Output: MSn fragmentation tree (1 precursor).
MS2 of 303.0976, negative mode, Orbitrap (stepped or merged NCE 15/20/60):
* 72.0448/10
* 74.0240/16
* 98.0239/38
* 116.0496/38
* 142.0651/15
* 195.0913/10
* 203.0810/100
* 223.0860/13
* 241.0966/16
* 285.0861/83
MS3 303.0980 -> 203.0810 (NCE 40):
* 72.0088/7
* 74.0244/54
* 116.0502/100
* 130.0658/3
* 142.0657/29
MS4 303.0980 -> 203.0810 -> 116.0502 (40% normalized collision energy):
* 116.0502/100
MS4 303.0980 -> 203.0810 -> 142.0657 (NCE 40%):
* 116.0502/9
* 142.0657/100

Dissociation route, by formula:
C15H15N2O5- -(C4H4O3)-> C11H11N2O2- -(C3H5NO2)-> C8H6N-
C15H15N2O5- -(C4H4O3)-> C11H11N2O2- -(CH3NO2)-> C10H8N-
Adduct	[M-H]-
Formula	C15H16N2O5
Class	Amino acids, peptides, and analogues
Np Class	Amino acids and Peptides; Small peptides; Dipeptides
Smiles	c1cccc2[nH]cc(CC(NC(=O)CCC(=O)O)C(=O)O)c12
Name	N-(3-carboxypropanoyl)tryptophan
Reported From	Glycine max
